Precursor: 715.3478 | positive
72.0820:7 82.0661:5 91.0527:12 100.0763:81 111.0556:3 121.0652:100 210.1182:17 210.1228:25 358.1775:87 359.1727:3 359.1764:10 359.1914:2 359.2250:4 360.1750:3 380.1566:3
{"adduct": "[2M+H]+", "neutral_mass": "357.1689", "formula": "C19H23N3O4", "smiles": "COc1ccccc1CC(=O)N1CCOC(C)C1c1nc(C2CC2)no1", "name": "1-[(2R,3S)-3-(3-cyclopropyl-1,2,4-oxadiazol-5-yl)-2-methylmorpholin-4-yl]-2-(2-methoxyphenyl)ethan-1-one", "instrument": "Bruker timsTOF Pro 2", "collision_energy": "20/40/60 eV combined", "ccs": "263.6"}
